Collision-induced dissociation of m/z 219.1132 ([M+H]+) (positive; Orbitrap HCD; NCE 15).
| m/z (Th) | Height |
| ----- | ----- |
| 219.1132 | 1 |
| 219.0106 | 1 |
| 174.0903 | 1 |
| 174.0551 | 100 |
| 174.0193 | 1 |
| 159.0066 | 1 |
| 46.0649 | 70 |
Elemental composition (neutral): C12H14N2O2
Key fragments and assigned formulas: 174.0551 C10H8NO2+, 46.0649 C2H8N+
Give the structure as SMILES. CN(C)Cc1c[nH]c2ccc(C(=O)O)cc12
